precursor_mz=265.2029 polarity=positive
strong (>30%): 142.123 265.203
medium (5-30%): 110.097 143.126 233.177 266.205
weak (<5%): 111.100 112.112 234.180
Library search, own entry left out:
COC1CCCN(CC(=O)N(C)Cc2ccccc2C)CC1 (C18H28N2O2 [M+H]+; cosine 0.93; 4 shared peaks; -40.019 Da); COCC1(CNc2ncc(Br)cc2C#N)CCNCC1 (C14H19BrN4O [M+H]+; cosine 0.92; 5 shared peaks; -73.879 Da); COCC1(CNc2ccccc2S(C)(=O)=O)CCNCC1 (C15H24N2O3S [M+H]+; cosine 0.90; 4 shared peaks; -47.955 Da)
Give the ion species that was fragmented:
[M+H]+
What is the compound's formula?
C14H24N4O
SMILES:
COC1(C)CCCN(Cc2nnc3n2CCCC3)C1
Instrument:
Bruker timsTOF Pro 2
Collision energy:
20 eV
Collision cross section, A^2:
162.1
